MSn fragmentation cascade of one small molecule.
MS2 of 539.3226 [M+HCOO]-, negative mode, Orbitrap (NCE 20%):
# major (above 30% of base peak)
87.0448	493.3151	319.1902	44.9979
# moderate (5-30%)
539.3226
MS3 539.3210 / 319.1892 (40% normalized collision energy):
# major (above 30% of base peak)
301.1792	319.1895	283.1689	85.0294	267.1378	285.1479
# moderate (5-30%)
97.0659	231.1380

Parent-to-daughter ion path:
C29H47O9-, minus C10H20O5 gives C19H27O4-
Formula	C28H46O7
Class	Steroids and steroid derivatives / Bile acids, alcohols and derivatives
Smiles	CC(C)C(C)(O)CC(O)C(C)(O)C1CCC2(O)C3=CC(=O)C4CC(O)C(O)CC4(C)C3CCC12C
Name	Panuosterone
